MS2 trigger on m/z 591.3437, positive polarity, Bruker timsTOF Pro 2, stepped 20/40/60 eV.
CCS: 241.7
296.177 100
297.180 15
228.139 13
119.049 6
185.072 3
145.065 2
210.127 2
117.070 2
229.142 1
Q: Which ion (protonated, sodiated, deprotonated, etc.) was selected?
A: [2M+H]+
Q: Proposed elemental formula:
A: C18H21N3O
Q: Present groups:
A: amide; benzene ring; pyrrolidine; imidazole
Q: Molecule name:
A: 5-{3-[(1H-imidazol-1-yl)methyl]benzoyl}-5-azaspiro[3.4]octane
Q: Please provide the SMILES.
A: c1cc(Cn2ccnc2)cc(C(=O)N2CCCC23CCC3)c1
